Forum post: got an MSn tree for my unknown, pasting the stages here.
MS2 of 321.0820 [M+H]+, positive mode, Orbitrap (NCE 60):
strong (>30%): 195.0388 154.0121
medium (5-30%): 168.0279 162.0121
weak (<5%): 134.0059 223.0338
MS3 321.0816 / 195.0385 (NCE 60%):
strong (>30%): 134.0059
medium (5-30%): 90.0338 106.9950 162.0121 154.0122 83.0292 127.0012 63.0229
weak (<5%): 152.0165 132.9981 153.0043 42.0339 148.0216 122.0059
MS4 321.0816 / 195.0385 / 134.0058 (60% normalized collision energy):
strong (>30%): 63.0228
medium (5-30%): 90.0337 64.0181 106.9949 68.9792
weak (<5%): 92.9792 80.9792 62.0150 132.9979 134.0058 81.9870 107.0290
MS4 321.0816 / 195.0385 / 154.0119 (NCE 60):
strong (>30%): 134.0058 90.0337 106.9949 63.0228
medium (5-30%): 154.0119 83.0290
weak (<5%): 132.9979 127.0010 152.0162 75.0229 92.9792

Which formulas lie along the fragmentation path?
C14H14FN4O2S+, minus C5H6N2O2 gives C9H8FN2S+, minus C2H4FN gives C7H4NS+
C14H14FN4O2S+, minus C5H6N2O2 gives C9H8FN2S+, minus C2H3N gives C7H5FNS+
- Elemental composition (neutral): C14H13FN4O2S
- SMILES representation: Cc1cc(NC(=O)CN(C)c2nc3c(F)cccc3s2)no1
